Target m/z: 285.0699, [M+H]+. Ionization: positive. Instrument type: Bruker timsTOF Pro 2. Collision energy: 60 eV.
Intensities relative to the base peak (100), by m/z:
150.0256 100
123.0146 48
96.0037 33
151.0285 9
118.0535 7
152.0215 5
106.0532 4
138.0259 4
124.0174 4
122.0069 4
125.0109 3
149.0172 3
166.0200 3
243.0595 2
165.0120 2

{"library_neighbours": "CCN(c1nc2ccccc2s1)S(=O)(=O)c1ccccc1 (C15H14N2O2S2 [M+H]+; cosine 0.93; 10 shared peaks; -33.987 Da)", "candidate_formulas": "C10H15F2O5P (+0.4 ppm), C15H12N2O2S (+2.4 ppm), C7H13F5N2O2S (+2.9 ppm), C7H16N4O4S2 (+4.7 ppm); 45 CHNOPSFCl formulas within 10 ppm", "formula": "C15H12N2O2S", "rdbe": "11", "smiles": "CC(=O)Nc1nc2ccc(Oc3ccccc3)cc2s1"}
